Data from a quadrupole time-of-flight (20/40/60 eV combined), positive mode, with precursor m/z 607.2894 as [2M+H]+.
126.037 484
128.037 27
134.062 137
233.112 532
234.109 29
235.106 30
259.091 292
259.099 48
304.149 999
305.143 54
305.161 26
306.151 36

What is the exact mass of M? 303.1405. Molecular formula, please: C16H21N3OS. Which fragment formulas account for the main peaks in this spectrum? 304.149 C16H22N3OS+, 259.091 C14H15N2OS+, 233.112 C13H17N2S+, 134.062 C8H8NO+, 126.037 C6H8NS+. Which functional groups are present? amide, aniline nitrogen, benzene ring, thiazole. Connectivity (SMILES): CCNC(=O)c1ccc(NCc2csc(CC)n2)c(C)c1.
